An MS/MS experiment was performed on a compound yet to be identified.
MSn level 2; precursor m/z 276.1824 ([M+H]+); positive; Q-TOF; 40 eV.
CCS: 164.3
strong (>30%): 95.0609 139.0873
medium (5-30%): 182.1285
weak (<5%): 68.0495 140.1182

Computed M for [M+H]+: 276.1824 - 1.0073 = 275.1751
Formula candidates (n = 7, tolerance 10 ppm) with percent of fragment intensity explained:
C14H21N5O +1.9 ppm, 100%
C11H22FN5O2 -2.3 ppm, 100%
C12H26N3O2P -4.1 ppm, 100%
C13H25NO5 +6.7 ppm, 9%
Coverage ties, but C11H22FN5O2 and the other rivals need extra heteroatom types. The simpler C14H21N5O is right (+1.9 ppm; RDBE 7).
Product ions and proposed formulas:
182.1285 C9H16N3O+, loss of C5H6N2
140.1182 C7H14N3+, loss of C7H8N2O
139.0873 C7H11N2O+, loss of C7H11N3
95.0609 C5H7N2+, loss of C9H15N3O
Here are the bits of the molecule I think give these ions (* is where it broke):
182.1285 *N1CCCC(c2nnc(C)o2)C1C
95.0609 *Cc1c[nH]nc1C
Candidate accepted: Cc1nnc(C2CCCN(Cc3c[nH]nc3C)C2C)o1, C14H21N5O.
